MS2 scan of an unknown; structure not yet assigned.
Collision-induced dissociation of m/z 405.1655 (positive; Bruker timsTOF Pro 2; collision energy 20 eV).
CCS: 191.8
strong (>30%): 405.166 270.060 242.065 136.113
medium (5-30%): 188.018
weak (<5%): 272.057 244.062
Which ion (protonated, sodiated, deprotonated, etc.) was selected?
[M+H]+
Parent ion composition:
C21H26FN2O3S+
m/z 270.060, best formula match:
C12H13FNO3S+
From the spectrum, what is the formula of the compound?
C21H25FN2O3S
Calculate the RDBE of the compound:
10
Functional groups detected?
amide; sulfonamide; benzene ring; piperidine; aryl fluoride
What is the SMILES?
c1(S(=O)(=O)N2CCC(C(=O)NCCCc3ccccc3)CC2)ccccc1F
